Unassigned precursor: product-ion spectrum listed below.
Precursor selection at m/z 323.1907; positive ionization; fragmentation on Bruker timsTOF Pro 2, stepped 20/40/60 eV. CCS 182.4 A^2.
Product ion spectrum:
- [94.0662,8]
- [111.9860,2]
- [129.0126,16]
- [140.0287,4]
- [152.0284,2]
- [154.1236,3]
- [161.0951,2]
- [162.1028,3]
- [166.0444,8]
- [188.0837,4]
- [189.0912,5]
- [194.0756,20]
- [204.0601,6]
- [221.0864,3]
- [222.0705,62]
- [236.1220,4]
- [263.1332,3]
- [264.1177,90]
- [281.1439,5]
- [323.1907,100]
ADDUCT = [M+H]+
FORMULA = C16H26N4OS
SMILES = O=C(NCCC)C1CCCN(c2ccc(SC(C)C)nn2)C1
